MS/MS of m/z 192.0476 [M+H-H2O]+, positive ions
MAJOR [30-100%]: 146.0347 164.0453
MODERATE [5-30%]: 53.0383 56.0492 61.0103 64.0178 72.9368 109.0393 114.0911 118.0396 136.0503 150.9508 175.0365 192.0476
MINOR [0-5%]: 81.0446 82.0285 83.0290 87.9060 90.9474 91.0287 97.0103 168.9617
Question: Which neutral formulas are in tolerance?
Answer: C10H11NO2S (-0.8 ppm), C5H12ClN5S (+3.3 ppm), C7H9F2NO4 (+4.4 ppm); 4 CHNOPSFCl formulas within 5 ppm
Question: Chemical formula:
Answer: C10H11NO2S
Question: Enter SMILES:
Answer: n1c(C2CC2)sc(C(=O)O)c1C1CC1
Question: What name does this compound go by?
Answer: dicyclopropyl-1,3-thiazole-5-carboxylic acid
Question: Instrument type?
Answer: Orbitrap ID-X
Question: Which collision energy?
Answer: NCE 15/20/60 merged
